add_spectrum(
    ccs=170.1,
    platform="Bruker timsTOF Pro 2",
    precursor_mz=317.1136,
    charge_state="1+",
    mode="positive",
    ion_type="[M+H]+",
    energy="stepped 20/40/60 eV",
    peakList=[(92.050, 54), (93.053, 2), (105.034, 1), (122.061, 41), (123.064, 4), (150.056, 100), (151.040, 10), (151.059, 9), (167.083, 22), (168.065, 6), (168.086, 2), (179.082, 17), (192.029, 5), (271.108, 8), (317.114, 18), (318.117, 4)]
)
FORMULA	C16H16N2O5
SMILES	COc1cc(C)cnc1C(=O)N1CCc2occc2C1C(=O)O
